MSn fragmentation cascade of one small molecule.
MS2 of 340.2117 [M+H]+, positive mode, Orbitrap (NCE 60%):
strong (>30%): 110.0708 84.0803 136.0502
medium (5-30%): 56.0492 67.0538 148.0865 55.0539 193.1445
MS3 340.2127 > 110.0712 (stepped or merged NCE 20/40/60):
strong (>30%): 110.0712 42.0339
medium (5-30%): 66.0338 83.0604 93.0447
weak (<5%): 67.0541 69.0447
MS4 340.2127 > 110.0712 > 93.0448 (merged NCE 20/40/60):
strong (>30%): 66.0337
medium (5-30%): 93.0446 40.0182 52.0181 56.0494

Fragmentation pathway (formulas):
C19H26N5O+ -(C14H18N2O)-> C5H8N3+ -(H3N)-> C5H5N2+
FORMULA: C19H25N5O
SMILES: Cc1cc(NC2CCN(C(=O)Nc3ccc(C)c(C)c3)CC2)ncn1
NAME: N-(3,4-Dimethylphenyl)-4-[(6-methylpyrimidin-4-yl)amino]piperidine-1-carboxamide
